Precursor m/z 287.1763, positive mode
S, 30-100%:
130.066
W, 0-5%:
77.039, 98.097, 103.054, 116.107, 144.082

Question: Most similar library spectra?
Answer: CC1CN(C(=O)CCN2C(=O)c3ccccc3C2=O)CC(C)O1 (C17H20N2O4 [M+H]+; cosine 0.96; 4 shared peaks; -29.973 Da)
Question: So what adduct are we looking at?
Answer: [M+H]+
Question: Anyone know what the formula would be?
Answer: C17H22N2O2
Question: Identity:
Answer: N-[(3-hydroxycyclobutyl)methyl]-3-(1H-indol-5-yl)-N-methylpropanamide
Question: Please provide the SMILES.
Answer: CN(CC1CC(O)C1)C(=O)CCc1ccc2[nH]ccc2c1
Question: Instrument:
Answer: Bruker timsTOF Pro 2
Question: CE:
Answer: 40 eV
Question: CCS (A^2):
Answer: 168.2
